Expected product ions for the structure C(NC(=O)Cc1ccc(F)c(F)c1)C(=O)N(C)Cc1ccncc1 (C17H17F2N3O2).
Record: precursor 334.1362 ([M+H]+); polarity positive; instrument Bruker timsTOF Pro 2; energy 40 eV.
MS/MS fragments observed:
m/z	Intensity	assignment
80.050	0.23	C5H6N+
92.050	0.26
94.066	0.06	C6H8N+
106.066	0.04
107.061	0.28
120.045	0.02
121.077	0.17
122.085	0.33
123.093	1.00
127.036	0.37	C7H5F2+
135.093	0.05
163.087	0.10	C9H11N2O+
180.114	0.08
Collision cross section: 165.5
